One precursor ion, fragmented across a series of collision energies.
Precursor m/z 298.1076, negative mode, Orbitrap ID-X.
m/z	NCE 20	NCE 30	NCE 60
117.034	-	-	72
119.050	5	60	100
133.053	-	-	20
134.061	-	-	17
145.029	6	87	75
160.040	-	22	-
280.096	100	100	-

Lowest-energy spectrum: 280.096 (C17H14NO3-) on top. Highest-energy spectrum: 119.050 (C8H7O-) on top.
Question: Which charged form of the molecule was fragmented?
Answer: [M-H]-
Question: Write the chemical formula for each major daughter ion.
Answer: 280.096 C17H14NO3-; 160.040 C9H6NO2-; 145.029 C9H5O2-; 134.061 C8H8NO-; 133.053 C8H7NO-; 119.050 C8H7O-; 117.034 C8H5O-
Question: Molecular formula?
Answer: C17H17NO4
Question: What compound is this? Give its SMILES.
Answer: c1cc(O)ccc1C(O)CNC(=O)C=Cc1ccc(O)cc1
Question: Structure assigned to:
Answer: N-trans-p-Coumaroyloctopamine
Question: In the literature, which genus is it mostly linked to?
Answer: Solanum
